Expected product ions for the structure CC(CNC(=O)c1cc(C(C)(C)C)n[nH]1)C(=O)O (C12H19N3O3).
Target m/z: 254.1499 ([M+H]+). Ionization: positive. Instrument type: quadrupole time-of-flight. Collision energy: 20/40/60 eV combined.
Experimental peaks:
m/z 151.087 I 100
m/z 180.114 I 24
m/z 236.140 I 22
m/z 136.064 I 8
m/z 108.069 I 7
m/z 95.024 I 3
m/z 150.103 I 2
m/z 254.151 I 2
Collision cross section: 162.2
